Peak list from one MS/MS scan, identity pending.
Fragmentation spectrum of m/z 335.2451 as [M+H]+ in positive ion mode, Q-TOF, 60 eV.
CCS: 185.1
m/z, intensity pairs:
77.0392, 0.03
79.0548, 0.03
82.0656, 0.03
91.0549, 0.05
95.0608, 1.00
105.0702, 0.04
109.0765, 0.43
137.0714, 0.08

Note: [M+H]+ assumed; M = 335.2451 - 1.0073 = 334.2378 Da.
Against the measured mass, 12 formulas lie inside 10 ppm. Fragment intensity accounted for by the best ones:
C18H30N4O2 +2.8 ppm, 100%
C13H28F2N8 -8.0 ppm, 93%
C23H30N2 -9.2 ppm, 95%
Flag: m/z 137.0714 has no C23H30N2-derived formula; C18H30N4O2 gives C7H9N2O+.
Note: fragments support C18H30N4O2 best. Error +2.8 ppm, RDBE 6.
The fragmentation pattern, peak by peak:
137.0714 C7H9N2O+, loss of C11H22N2O
109.0765 C6H9N2+, loss of C12H22N2O2
105.0702 C8H9+, loss of C10H22N4O2
95.0608 C5H7N2+, loss of C13H24N2O2
91.0549 C7H7+, loss of C11H24N4O2
Annotation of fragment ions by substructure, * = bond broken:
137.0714 *C(=O)CCc1ccn(C)n1
109.0765 *CCc1ccn(C)n1
95.0608 *Cc1ccn(C)n1
Formula C18H30N4O2 - structure CC(C)C1N(C)CC12CC(O)C(NC(=O)CCc1ccn(C)n1)C2.
